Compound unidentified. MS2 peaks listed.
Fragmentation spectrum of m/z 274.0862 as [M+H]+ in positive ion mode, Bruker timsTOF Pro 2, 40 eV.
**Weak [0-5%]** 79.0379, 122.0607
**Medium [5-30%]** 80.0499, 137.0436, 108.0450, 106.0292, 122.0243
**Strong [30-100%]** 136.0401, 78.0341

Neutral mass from [M+H]+: 274.0862 - 1.0073 = 273.0789 Da.
formula_candidates=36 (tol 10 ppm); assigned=C10H15N3O4S; error=+2.2 ppm; rdbe=5
Annotated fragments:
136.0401 C7H6NO2+, loss of C3H10N2O2S
122.0243 C6H4NO2+, loss of C4H12N2O2S
108.0450 C6H6NO+, loss of C4H10N2O3S
106.0292 C6H4NO+, loss of C4H12N2O3S
80.0499 C5H6N+, loss of C5H10N2O4S
78.0341 C5H4N+, loss of C5H12N2O4S
Annotated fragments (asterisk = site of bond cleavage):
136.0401 *C(=O)c1cccnc1OC
122.0243 *Oc1ncccc1C(*)=O
108.0450 *c1cccnc1OC
106.0292 *c1cccnc1OC
Output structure COc1ncccc1C(=O)NCC(C)S(N)(=O)=O, formula C10H15N3O4S.
